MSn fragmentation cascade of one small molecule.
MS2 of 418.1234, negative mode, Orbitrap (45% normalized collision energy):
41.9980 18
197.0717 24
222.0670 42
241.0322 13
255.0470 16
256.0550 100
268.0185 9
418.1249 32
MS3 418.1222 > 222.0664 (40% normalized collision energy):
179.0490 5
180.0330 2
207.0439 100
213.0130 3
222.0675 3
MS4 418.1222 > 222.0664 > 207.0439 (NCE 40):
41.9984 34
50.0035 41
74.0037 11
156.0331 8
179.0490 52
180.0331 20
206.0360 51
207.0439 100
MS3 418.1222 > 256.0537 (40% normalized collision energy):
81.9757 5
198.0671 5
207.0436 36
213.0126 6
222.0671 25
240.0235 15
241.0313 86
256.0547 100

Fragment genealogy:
C23H20N3O3S- -(C10H12O2S)-> C13H8N3O- -(CH3)-> C12H5N3O-
C23H20N3O3S- -(C10H10O2)-> C13H10N3OS-
adduct: [M-H]-
formula: C23H21N3O3S
smiles: COc1cccc(CCC(=O)Nc2ccc3c(c2)Sc2ncccc2C(=O)N3C)c1
